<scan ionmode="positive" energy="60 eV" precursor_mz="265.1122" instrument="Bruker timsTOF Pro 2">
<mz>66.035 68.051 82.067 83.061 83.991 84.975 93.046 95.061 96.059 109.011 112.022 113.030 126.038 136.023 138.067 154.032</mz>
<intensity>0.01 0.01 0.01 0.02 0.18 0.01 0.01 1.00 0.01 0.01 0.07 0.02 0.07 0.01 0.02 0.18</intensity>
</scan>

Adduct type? [M+H]+. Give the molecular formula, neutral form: C12H16N4OS. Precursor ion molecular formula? C12H17N4OS+. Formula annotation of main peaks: 154.032 C7H8NOS+; 126.038 C6H8NS+; 112.022 C5H6NS+; 95.061 C5H7N2+; 83.991 C3H2NS+. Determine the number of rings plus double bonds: 7. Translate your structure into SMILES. CC(C)c1nc(C(=O)NCc2cnn(C)c2)cs1.
